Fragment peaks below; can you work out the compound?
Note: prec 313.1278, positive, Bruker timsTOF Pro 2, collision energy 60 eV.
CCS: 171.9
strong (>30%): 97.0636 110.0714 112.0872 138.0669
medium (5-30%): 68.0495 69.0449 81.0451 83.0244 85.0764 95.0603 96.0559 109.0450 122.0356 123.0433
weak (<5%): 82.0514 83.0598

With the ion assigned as [M+H]+, the free molecule has mass 313.1278 - 1.0073 = 312.1205.
Elemental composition C14H15F3N4O (+2.3 ppm, RDBE 8), picked from 42 formulas within 10 ppm.
Sub-formulas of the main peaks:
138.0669 C6H8N3O+, loss of C8H8F3N
122.0356 C5H4N3O+, loss of C9H12F3N
112.0872 C5H10N3+, loss of C9H6F3NO
110.0714 C5H8N3+, loss of C9H8F3NO
96.0559 C4H6N3+, loss of C10H10F3NO
95.0603 C5H7N2+, loss of C9H9F3N2O
81.0451 C4H5N2+, loss of C10H11F3N2O
Fragment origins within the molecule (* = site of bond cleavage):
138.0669 *C(=O)Nc1cc(C)nn1C
112.0872 *Nc1cc(C)nn1C
110.0714 *Nc1cc(C)nn1C
95.0603 *c1cc(C)nn1C
Best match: Cc1cc(NC(=O)NC(c2ccccc2)C(F)(F)F)n(C)n1 [C14H15F3N4O]
